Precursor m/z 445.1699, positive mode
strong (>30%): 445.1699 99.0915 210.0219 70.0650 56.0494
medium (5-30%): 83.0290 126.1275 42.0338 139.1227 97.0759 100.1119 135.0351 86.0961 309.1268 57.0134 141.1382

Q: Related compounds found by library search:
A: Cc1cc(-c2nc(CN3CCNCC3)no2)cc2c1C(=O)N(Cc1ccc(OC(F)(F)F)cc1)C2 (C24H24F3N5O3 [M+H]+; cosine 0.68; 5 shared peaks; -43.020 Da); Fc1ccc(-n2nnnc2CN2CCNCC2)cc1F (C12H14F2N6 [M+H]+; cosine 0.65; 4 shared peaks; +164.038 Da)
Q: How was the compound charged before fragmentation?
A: [M+H]+
Q: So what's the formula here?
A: C22H25FN4O3S
Q: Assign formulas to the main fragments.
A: 139.1227 C8H15N2+; 126.1275 C8H16N+; 100.1119 C6H14N+; 99.0915 C5H11N2+; 97.0759 C5H9N2+; 70.0650 C4H8N+; 56.0494 C3H6N+; 42.0338 C2H4N+
Q: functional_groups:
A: tertiary amine, sulfonamide, benzene ring, piperazine, aryl fluoride
Q: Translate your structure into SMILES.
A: CCCCN1CCN(S(=O)(=O)c2ccccc2-c2nc(-c3ccc(F)cc3)no2)CC1
Q: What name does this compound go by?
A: 1-BUTYL-4-{2-[3-(4-FLUOROPHENYL)-1,2,4-OXADIAZOL-5-YL]BENZENESULFONYL}PIPERAZINE
Q: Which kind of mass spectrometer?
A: Orbitrap ID-X, MSn scans merged into one pseudo-MS2
Q: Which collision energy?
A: NCE 20/40/45/60 merged
